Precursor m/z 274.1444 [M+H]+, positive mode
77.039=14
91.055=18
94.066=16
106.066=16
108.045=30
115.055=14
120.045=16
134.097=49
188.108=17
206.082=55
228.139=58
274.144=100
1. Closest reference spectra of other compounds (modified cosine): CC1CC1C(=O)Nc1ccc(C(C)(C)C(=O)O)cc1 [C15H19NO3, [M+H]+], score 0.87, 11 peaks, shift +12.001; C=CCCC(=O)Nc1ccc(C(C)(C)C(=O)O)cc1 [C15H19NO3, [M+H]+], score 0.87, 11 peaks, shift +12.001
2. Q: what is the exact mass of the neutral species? 273.1365
3. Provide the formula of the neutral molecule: C16H19NO3
4. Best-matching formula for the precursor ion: C16H20NO3+
5. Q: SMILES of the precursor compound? CC(C)(C(=O)O)c1ccc(NC(=O)C2CC=CC2)cc1
6. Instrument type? Bruker timsTOF Pro 2
7. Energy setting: 20/40/60 eV combined
8. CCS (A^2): 171.2
